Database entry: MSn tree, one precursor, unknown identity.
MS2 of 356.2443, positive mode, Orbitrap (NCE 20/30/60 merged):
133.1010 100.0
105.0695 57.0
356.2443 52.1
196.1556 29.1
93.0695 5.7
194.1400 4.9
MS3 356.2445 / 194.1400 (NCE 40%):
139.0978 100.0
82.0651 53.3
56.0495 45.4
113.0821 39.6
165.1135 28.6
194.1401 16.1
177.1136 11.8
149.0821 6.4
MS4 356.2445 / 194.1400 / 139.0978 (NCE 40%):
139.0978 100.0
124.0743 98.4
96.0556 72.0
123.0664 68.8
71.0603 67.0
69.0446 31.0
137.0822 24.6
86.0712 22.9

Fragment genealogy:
C20H30N5O+, minus C11H14O gives C9H16N5+, minus C3H5N gives C6H11N4+
Q: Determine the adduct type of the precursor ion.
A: [M+H]+
Q: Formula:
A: C20H29N5O
Q: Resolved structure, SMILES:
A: Cc1ccc(C(C)(C)C(=O)N2CCC(c3nc(N(C)C)n[nH]3)CC2)cc1
